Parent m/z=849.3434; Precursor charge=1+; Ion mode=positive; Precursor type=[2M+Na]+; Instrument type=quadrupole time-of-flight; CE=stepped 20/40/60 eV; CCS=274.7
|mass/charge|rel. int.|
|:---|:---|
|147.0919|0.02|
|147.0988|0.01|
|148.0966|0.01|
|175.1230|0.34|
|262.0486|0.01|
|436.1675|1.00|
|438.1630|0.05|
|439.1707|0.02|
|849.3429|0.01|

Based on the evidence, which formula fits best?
C22H27N3O3S
Precursor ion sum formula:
C44H54N6NaO6S2+
Note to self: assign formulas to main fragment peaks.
175.1230 C11H15N2+
What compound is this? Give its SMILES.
CC(=O)N1CCCc2cc(S(=O)(=O)N3c4ccccc4N(C)CCC3C)ccc21
